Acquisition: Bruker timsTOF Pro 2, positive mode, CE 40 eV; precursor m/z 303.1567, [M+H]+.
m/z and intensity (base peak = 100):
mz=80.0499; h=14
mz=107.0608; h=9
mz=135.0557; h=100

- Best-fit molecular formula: C14H18N6O2
- Groups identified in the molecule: amide; pyridine; piperidine
- Predicted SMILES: N1(C(=O)c2ccc(NC)nc2)CCCCC1c1nc(=O)[nH][nH]1
